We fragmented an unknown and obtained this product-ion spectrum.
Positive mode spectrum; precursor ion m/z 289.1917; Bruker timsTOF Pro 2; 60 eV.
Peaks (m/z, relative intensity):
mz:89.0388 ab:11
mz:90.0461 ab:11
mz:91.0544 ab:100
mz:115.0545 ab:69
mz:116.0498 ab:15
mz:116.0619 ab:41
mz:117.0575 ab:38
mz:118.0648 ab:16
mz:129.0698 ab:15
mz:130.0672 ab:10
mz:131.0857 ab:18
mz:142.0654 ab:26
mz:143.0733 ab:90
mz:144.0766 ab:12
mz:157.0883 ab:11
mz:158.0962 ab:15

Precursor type [M+H]+; M(neutral) = 289.1917 - 1.0073 = 288.1844 Da.
Formula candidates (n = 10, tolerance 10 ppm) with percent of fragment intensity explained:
C10H24N8S -0.1 ppm, 22%
C14H25FN2O3 -1.7 ppm, 2%
C17H24N2O2 +2.2 ppm, 96%
C7H22F2N8O2 +3.6 ppm, 11%
C10H21FN8O +7.6 ppm, 63%
Consensus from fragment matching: C17H24N2O2 (+2.2 ppm error, RDBE 7).
How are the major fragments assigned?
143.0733 C10H9N+, loss of C7H16NO2
117.0575 C8H7N+, loss of C9H18NO2
116.0619 C9H8+, loss of C8H17N2O2
115.0545 C9H7+, loss of C8H18N2O2
91.0544 C7H7+, loss of C10H18N2O2; benzyl/tropylium
Fragment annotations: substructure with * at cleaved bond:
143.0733 *c1ccccc1C(C)(C)C#N
116.0619 *c1ccccc1C(*)(C)C
115.0545 *c1ccccc1C(*)(C)C
91.0544 *Cc1ccccc1*
Best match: COC1CC(CO)N(Cc2ccccc2C(C)(C)C#N)C1 [C17H24N2O2]
